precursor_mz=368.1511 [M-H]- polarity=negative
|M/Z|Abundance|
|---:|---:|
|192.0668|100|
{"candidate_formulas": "C21H23NO5 (+2.0 ppm), C10H22F2N9O2P (-5.0 ppm), C11H22ClF2N9O (-5.5 ppm), C10H25ClN9O2P (+7.2 ppm), C11H24ClF4N5O2 (+7.9 ppm); 67 CHNOPSFCl formulas within 10 ppm", "formula": "C21H23NO5", "smiles": "C1COc2ccc(C(=O)NCC(CC)(C(=O)O)c3ccccc3)cc2OC1", "instrument": "Bruker timsTOF Pro 2", "collision_energy": "40 eV", "ccs": "195.1"}
